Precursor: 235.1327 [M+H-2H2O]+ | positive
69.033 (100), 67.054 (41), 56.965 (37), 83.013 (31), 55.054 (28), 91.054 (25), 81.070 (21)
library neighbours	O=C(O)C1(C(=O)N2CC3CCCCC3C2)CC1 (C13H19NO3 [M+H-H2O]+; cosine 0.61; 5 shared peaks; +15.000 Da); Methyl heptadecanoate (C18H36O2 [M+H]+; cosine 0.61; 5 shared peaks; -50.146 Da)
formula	C14H22O5
fragments	91.054 C7H7+, 83.013 C4H3O2+, 69.033 C4H5O+, 67.054 C5H7+, 55.054 C4H7+
groups	alcohol
smiles	Cc1c(O)cc(CC(O)C(C)C(O)C(C)C)oc1=O
instrument	Orbitrap ID-X
collision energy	NCE 60%
